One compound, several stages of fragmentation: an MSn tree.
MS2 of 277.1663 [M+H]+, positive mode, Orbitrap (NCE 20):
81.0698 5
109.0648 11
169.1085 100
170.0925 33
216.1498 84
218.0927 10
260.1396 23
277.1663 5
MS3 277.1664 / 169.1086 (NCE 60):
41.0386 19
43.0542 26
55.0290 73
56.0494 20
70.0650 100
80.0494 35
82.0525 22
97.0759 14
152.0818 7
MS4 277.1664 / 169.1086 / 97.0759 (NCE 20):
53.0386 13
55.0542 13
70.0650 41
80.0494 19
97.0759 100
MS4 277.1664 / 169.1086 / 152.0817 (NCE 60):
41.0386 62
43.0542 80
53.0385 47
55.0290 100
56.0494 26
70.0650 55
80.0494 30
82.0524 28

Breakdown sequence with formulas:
C14H21N4O2+, minus C7H8O gives C7H13N4O+, minus H3N gives C7H10N3O+
- What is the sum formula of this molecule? C14H20N4O2
- Tentative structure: CC#CCCCC(=O)Nc1c(C(N)=O)n[nH]c1C(C)C
